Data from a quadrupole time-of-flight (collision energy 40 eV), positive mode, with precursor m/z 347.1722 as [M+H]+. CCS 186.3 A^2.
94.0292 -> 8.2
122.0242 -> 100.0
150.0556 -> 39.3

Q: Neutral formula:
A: C17H22N4O4
Q: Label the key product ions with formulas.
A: 150.0556 C8H8NO2+; 122.0242 C6H4NO2+; 94.0292 C5H4NO+
Q: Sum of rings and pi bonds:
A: 9
Q: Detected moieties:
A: amide; pyridine; morpholine
Q: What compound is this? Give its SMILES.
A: CCOc1ccc(C(=O)N2CCOC(c3nnc(C(C)C)o3)C2)cn1
